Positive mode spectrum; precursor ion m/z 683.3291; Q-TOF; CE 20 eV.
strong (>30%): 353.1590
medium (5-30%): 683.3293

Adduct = [2M+Na]+
Neutral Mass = 330.1692
Formula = C17H22N4O3
